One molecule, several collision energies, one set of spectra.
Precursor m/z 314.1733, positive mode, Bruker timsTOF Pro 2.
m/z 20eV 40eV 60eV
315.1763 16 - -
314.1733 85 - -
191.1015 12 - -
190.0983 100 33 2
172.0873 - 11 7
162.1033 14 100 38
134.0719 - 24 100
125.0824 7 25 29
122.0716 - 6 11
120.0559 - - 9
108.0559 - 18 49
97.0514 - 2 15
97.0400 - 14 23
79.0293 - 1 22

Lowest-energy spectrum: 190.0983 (C10H12N3O+) on top. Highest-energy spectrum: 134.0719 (C7H8N3+) on top.
{"adduct": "[M+H]+", "fragments": "190.0983 C10H12N3O+; 172.0873 C10H10N3+; 162.1033 C9H12N3+; 134.0719 C7H8N3+; 125.0824 C5H9N4+; 122.0716 C6H8N3+; 108.0559 C5H6N3+; 97.0514 C3H5N4+", "formula": "C15H19N7O", "smiles": "O=C(C1CCCN(c2ncccn2)C1)N1CCCn2ncnc21"}
